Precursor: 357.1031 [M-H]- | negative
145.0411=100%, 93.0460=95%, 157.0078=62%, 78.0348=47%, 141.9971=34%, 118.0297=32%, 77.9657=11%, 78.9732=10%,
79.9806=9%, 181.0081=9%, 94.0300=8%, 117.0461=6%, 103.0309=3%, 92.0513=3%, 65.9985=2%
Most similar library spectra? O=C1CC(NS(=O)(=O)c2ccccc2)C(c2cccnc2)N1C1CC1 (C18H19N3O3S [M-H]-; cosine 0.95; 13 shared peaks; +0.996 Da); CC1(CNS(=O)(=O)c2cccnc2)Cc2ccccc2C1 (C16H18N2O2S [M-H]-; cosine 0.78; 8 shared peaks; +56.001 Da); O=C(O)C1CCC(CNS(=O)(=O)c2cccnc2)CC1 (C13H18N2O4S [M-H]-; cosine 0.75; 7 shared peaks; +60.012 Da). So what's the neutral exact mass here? 358.1100. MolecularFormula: C17H18N4O3S. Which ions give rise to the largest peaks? 157.0078 C5H5N2O2S-, 145.0411 C8H5N2O-, 78.0348 C5H4N-. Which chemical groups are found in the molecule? lactam, sulfonamide, pyridine. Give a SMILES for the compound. C1C(=O)N(C2CC2)C(c2cccnc2)C1NS(=O)(=O)c1cccnc1. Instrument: Bruker timsTOF Pro 2. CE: 60 eV. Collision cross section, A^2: 181.1.
